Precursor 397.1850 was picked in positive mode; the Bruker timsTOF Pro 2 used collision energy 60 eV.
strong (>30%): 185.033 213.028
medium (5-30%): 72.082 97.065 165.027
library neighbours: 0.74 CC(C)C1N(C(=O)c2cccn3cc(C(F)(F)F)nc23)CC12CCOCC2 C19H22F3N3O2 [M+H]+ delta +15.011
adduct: [M+H]+
candidate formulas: C19H23F3N4O2 (+1.0 ppm), C11H27F3N6O4S (+2.7 ppm), C22H22F2N4O (+3.9 ppm), C18H27F3O6 (+4.4 ppm), C19H26F2N4OS (-4.6 ppm); 100 CHNOPSFCl formulas within 10 ppm
formula: C19H23F3N4O2
name: N-{[4-(pyrrolidin-1-yl)oxan-4-yl]methyl}-2-(trifluoromethyl)imidazo[1,2-a]pyridine-6-carboxamide
smiles: O=C(NCC1(N2CCCC2)CCOCC1)c1ccc2nc(C(F)(F)F)cn2c1
